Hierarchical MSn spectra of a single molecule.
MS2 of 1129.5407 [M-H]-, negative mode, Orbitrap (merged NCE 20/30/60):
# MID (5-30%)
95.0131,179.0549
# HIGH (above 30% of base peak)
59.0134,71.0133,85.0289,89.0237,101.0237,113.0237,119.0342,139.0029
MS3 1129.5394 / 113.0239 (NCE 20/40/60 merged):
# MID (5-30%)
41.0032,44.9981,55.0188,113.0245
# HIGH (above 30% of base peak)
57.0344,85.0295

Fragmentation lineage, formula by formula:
C55H85O24-, minus C50H80O21 gives C5H5O3-
Formula: C55H86O24
Np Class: Terpenoids / Triterpenoids / Oleanane triterpenoids
Name: beta-Escin
Smiles: CC=C(C)C(=O)OC1C(OC(C)=O)C2(CO)C(O)CC3(C)C(=CCC4C5(C)CCC(OC6OC(C(=O)O)C(OC7OC(CO)C(O)C(O)C7O)C(O)C6OC6OC(CO)C(O)C(O)C6O)C(C)(CO)C5CCC43C)C2CC1(C)C
Main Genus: Aesculus
